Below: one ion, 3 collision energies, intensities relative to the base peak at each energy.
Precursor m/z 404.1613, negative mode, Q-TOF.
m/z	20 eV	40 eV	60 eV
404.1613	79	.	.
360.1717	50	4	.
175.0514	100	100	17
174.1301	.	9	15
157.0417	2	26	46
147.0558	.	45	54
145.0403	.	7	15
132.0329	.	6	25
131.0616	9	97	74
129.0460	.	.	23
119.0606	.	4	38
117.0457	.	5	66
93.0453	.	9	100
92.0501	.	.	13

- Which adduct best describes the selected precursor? [M-H]-
- Predicted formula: C23H23N3O4
- Output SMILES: CC(C)c1ccc(N2CCC(C(=O)OCc3cc(=O)n4ccccc4n3)C2=O)cc1
- What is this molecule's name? {4-oxo-4H-pyrido[1,2-a]pyrimidin-2-yl}methyl 2-oxo-1-[4-(propan-2-yl)phenyl]pyrrolidine-3-carboxylate
